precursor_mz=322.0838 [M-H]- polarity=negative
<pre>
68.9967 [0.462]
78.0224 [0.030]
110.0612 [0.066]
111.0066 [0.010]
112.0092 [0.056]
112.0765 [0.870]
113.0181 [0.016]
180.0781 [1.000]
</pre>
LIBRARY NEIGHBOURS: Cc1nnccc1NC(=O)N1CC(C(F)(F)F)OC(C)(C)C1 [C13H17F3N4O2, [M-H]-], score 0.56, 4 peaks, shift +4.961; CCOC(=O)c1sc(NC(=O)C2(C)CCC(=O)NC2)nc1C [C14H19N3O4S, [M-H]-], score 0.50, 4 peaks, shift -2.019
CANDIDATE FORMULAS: C10H18F4NO4P (+0.4 ppm), C7H17ClF3N7S (+1.2 ppm), C12H16F3N3O2S (-1.4 ppm), C7H14ClF4N7O (+8.1 ppm), C13H9N9O2 (+9.8 ppm); 63 CHNOPSFCl formulas within 10 ppm
FORMULA: C12H16F3N3O2S
FRAGMENTS: 112.0765 C6H10NO-, 110.0612 C6H8NO-, 68.9967 CF3-
SMILES: Cc1cnc(NC(=O)N2CCC(C(O)C(F)(F)F)CC2)s1
INSTRUMENT: Bruker timsTOF Pro 2
COLLISION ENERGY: 60 eV
CCS: 170.9
